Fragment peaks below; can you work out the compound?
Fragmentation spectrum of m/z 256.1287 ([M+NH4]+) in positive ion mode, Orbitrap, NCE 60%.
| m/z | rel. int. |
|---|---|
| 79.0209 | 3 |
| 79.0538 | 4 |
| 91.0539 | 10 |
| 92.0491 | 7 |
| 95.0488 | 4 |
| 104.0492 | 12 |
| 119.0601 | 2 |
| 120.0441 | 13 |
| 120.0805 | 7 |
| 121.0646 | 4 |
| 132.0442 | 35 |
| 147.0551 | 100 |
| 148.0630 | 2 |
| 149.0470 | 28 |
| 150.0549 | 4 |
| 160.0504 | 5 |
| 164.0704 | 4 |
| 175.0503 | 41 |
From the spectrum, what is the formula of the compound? C11H14N2O4. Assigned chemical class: Benzene and substituted derivatives. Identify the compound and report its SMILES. COC(=O)Nc1ccc(C)c(NC(=O)OC)c1. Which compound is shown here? Obtucarbamate A.
